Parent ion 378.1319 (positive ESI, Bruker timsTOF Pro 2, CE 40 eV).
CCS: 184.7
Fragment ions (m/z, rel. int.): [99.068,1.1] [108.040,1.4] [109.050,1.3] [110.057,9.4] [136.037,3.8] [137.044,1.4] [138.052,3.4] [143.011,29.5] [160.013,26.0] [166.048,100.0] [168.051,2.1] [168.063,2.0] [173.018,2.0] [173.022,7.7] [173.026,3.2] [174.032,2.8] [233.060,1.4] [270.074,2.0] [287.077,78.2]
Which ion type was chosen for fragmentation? [M+Na]+. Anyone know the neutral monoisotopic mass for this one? 355.1420. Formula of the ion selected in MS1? C20H21NNaO5+. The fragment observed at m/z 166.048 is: C6H9NNaO3+. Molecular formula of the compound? C20H21NO5. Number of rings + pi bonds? 11. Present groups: ester; amide; benzene ring; morpholine. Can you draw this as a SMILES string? O=C(OCC(=O)N1CCOCC1)c1ccccc1OCc1ccccc1.
